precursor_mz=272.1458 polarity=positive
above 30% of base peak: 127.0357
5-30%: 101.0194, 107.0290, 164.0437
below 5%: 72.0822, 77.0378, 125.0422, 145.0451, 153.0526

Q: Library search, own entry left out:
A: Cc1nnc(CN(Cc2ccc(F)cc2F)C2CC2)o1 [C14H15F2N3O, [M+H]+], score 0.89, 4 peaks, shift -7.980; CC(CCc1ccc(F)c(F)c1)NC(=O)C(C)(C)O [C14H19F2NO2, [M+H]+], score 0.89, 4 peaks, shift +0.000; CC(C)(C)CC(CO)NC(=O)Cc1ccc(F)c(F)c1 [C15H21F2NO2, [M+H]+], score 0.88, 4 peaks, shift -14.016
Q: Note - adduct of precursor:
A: [M+H]+
Q: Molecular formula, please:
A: C14H19F2NO2
Q: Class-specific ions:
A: 77.0378 = phenyl
Q: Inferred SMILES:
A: CC(C)(O)CNC(=O)CCCc1ccc(F)c(F)c1
Q: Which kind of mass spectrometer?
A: Bruker timsTOF Pro 2
Q: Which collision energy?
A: 60 eV
Q: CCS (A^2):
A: 157.3
